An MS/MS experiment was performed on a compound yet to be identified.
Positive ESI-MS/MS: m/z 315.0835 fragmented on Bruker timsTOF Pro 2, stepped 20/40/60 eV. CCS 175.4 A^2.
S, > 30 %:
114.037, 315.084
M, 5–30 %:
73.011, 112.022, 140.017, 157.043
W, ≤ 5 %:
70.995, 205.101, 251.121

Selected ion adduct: [M+H]+
Empirical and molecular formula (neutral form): C13H18N2O3S2
Structure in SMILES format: Cc1nc(C)c(C(=O)NC2CC3CCC(C2)S3(=O)=O)s1
